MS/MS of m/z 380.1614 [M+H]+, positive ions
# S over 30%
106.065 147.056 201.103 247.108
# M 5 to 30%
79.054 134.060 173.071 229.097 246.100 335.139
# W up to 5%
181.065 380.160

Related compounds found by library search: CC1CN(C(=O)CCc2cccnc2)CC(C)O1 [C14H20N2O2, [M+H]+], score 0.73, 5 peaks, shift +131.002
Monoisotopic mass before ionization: 379.1532
Molecular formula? C21H21N3O4
Library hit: carbamoyl(phenyl)methyl 1-(1,3-benzoxazol-2-yl)piperidine-4-carboxylate
Which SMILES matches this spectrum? NC(=O)C(OC(=O)C1CCN(c2nc3ccccc3o2)CC1)c1ccccc1
MS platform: Bruker timsTOF Pro 2
CE: 40 eV
CCS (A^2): 185.8
